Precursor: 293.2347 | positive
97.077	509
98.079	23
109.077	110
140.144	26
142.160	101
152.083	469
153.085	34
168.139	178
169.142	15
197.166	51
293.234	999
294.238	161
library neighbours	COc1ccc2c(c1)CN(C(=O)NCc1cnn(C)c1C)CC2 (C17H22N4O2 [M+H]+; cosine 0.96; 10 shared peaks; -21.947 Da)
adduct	[M+H]+
candidate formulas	C13H29FN4O2 (-0.1 ppm), C15H33ClN2O (-2.5 ppm), C16H28N4O (+3.8 ppm), C13H32N4OS (-7.7 ppm); 7 CHNOPSFCl formulas within 10 ppm
formula	C16H28N4O
fragments	168.139 C10H18NO+; 152.083 C7H10N3O+; 97.077 C5H9N2+
smiles	Cc1c(CNC(=O)N2CCCCC2CC(C)C)cnn1C
instrument	Bruker timsTOF Pro 2
collision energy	20 eV
ccs	179.0
